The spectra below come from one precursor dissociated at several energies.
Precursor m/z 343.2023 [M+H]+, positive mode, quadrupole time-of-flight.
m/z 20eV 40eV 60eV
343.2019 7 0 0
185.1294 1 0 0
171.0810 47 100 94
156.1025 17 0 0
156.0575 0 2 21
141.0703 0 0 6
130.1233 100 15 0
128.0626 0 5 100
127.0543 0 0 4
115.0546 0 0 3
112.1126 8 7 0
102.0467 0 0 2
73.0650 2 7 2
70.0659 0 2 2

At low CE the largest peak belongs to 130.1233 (C7H16NO+); by high CE, 128.0626 (C10H8+) is largest.
Q: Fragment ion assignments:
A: 171.0810 C12H11O+, 156.1025 C8H14NO2+, 156.0575 C11H8O+, 130.1233 C7H16NO+, 128.0626 C10H8+
Q: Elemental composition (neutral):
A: C20H26N2O3
Q: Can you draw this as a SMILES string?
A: COc1ccc2cc(CNC(=O)N(CCCCO)C3CC3)ccc2c1
